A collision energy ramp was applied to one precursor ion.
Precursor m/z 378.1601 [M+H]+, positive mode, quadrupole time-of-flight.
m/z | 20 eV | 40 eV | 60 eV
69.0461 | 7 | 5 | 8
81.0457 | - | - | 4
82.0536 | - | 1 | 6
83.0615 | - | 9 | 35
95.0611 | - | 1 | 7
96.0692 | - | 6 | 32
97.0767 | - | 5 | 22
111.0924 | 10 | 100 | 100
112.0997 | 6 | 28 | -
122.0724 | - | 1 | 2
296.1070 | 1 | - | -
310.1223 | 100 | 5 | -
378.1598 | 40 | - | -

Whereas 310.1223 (C14H20N3O3S+) is the most intense fragment under gentle conditions, 111.0924 (C6H11N2+) prevails under harsh ones.
Fragments: 310.1223 C14H20N3O3S+; 111.0924 C6H11N2+; 97.0767 C5H9N2+; 96.0692 C5H8N2+; 83.0615 C4H7N2+
Formula: C17H23N5O3S
Smiles: CCN1CCN(S(=O)(=O)c2ccc(C(=O)NC)cc2)CC1c1ncc[nH]1
